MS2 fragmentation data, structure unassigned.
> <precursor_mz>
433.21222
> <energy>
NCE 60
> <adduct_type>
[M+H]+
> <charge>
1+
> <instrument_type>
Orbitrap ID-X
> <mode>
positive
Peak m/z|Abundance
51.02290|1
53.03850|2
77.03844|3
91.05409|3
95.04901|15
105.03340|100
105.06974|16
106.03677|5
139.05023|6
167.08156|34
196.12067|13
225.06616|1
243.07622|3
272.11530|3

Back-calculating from [M+H]+, 433.21222 - 1.0073 yields a neutral mass of 432.2049 Da.
Candidates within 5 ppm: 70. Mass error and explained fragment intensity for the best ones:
C26H28N2O4 +0.1 ppm, 100%
C20H29N6O3P +2.5 ppm, 100%
C23H29FN2O5 -2.6 ppm, 100%
Fragment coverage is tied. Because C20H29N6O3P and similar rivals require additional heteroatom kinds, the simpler C26H28N2O4 is chosen (+0.1 ppm; RDBE 14).
Proposed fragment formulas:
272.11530 C15H16N2O3+, loss of C11H13O
196.12067 C10H16N2O2+, loss of C16H13O2
105.06974 C8H9+, loss of C18H20N2O4
105.03340 C7H5O+, loss of C19H24N2O3; benzoyl
77.03844 C6H5+, loss of C20H24N2O4; phenyl
Substructure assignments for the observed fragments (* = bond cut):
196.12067 *Nc1cc(OCC)c(N*)cc1OCC
105.06974 *CCc1ccccc1
105.03340 *C(=O)c1ccccc1
Correct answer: CCOc1cc(NC(=O)c2ccccc2)c(OCC)cc1NC(=O)CCc1ccccc1 with formula C26H28N2O4
